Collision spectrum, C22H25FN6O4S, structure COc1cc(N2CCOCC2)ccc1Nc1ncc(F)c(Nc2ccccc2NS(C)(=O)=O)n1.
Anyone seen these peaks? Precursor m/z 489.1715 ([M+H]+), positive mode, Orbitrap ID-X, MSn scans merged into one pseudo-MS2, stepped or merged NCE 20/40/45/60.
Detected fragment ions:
strong (>30%): 135.0679 150.0788 192.1020 193.1099
medium (5-30%): 78.0464 135.0553 208.1210 379.1684
